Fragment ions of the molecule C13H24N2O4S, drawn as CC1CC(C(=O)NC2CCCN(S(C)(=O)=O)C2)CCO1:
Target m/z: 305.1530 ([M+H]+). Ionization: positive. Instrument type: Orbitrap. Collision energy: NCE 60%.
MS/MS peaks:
strong [above 30% of base peak]: 162.058 [C6H12NO2S+], 84.080 [C5H10N+], 81.070 [C6H9+], 55.054 [C4H7+]. medium [5-30%]: 108.011 [C2H6NO2S+], 83.073 [C5H9N+], 79.054 [C6H7+], 69.070 [C5H9+], 69.033 [C4H5O+], 43.018 [C2H3O+]. weak [below 5%]: 127.075 [C7H11O2+], 109.064 [C7H9O+], 82.065 [C5H8N+], 67.054 [C5H7+], 57.033 [C3H5O+], 56.049 [C3H6N+].
